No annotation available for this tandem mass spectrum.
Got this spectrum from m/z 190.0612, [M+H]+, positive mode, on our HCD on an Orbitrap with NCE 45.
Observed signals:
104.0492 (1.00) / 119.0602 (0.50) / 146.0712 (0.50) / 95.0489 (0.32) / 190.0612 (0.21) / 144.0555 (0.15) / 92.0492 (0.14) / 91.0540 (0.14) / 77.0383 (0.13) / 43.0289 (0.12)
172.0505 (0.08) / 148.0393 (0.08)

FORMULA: C9H7N3O2
GROUPS: carboxylic acid, benzene ring
SMILES: c1(-c2ncn[nH]2)ccc(C(=O)O)cc1
